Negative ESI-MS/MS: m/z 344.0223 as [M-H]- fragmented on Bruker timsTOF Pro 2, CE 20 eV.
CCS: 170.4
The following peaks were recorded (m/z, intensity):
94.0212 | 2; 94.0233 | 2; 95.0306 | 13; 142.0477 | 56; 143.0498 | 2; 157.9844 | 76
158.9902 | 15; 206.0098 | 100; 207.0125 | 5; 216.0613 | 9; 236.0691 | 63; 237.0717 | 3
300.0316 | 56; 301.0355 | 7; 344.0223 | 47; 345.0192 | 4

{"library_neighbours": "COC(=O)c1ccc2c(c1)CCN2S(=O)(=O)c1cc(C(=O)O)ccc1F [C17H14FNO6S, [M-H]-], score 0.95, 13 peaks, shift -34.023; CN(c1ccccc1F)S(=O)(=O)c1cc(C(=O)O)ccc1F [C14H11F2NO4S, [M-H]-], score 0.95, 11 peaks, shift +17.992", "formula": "C14H10F3NO4S", "smiles": "CN(c1ccc(F)c(F)c1)S(=O)(=O)c1cc(C(=O)O)ccc1F"}
